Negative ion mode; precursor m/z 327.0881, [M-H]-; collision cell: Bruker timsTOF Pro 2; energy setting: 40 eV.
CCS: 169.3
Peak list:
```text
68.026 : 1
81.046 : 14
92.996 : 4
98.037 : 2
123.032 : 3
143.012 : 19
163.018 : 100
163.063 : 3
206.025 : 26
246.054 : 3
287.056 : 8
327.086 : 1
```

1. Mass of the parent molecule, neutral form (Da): 328.0947
2. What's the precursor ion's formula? C14H11F4N4O-
3. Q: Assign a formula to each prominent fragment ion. 287.056 C11H7F4N4O-; 206.025 C8H4F4NO-; 163.018 C7H3F4-
4. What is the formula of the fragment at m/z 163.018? C7H3F4-
5. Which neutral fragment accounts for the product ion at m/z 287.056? C3H4
6. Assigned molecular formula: C14H12F4N4O
7. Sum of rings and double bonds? 9
8. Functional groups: amide; benzene ring; trifluoromethyl; aryl fluoride
9. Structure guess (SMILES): O=C(NCc1nncn1C1CC1)c1ccc(F)c(C(F)(F)F)c1
